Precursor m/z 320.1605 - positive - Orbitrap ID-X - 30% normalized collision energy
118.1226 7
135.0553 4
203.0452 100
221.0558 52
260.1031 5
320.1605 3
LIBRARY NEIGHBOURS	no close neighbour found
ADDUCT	[M+H]+
FORMULA	C16H21N3O4
FRAGMENTS	260.1031 C13H14N3O3+; 203.0452 C10H7N2O3+; 135.0553 C7H7N2O+; 118.1226 C6H16NO+
SMILES	Cc1ccn2c(=O)c(C(=O)NCCCOC(C)C)c(O)nc2c1
